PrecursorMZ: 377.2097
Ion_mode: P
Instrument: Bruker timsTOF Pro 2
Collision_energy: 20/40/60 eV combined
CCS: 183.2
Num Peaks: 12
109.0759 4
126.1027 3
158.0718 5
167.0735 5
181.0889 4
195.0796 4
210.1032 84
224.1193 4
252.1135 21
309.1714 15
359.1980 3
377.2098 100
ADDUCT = [M+H]+
FORMULA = C21H24N6O
SMILES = Cc1nc2c3ccccc3nn2c(C)c1CCC(=O)NC(C)Cn1cccn1
